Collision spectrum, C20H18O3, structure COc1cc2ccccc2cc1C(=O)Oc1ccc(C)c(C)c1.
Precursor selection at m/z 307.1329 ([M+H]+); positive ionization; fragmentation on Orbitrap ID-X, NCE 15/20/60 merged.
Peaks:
over 30%:
185.060
5 to 30%:
129.070	142.041	145.064	188.047
up to 5%:
127.054	128.062	307.130
